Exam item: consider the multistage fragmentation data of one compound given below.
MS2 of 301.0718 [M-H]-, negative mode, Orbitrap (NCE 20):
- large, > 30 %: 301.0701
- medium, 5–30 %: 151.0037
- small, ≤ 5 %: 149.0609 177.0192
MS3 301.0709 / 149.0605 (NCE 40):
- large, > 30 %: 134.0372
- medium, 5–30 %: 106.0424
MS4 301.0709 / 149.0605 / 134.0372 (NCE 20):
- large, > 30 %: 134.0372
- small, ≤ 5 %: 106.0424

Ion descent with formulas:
C16H13O6-, minus C7H4O4 gives C9H9O2-, minus CH3 gives C8H6O2-
Molecular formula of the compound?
C16H14O6
To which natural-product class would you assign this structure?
Shikimates and Phenylpropanoids / Flavonoids
Output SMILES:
COc1cc(C2CC(=O)c3c(O)cc(O)cc3O2)ccc1O
Which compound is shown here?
Homoeriodictyol
